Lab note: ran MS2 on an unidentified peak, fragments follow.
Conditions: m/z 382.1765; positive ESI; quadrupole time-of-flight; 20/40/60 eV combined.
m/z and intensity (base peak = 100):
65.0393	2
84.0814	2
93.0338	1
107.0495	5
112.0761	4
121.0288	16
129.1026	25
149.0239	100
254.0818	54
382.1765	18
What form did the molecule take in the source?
[M+H]+
What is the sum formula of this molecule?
C21H23N3O4
Write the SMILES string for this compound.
C1CC(C(N)=O)CN(Cc2ccc(NC(=O)c3ccc(C(=O)O)cc3)cc2)C1
Any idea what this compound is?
4-({4-[(3-carbamoylpiperidin-1-yl)methyl]phenyl}carbamoyl)benzoic acid
